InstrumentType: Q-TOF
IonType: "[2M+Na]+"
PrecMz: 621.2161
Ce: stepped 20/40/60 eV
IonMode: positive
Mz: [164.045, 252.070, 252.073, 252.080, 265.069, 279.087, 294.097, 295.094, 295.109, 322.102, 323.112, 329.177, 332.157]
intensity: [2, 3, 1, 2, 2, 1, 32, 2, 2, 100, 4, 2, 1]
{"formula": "C13H13N7O2", "precursor_ion": "C26H26N14NaO4+", "smiles": "COc1ccc(-n2ccc(C(=O)NCc3nnn[nH]3)n2)cc1"}
